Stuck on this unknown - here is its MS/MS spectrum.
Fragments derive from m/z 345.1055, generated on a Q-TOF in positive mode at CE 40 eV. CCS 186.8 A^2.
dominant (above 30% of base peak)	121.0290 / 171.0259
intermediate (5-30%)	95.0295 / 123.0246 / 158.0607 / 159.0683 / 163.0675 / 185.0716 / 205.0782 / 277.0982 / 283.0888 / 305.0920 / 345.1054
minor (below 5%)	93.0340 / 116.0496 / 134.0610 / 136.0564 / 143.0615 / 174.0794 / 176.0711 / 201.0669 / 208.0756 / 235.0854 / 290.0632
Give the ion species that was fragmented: [M+H]+
Monoisotopic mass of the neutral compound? 344.0972
Elemental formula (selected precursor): C18H15F2N2O3+
Fragment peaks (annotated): 305.0920 C18H13N2O3+; 171.0259 C8H5F2O2+; 159.0683 C10H9NO+; 116.0496 C8H6N+; 95.0295 C6H4F+
What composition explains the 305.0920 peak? C18H13N2O3+
Which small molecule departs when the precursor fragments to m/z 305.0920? F2H2
Proposed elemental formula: C18H14F2N2O3
Degree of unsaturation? 12
Which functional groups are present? amide, benzene ring
Compound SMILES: Cc1ncc(-c2ccc(NC(=O)c3ccccc3OC(F)F)cc2)o1
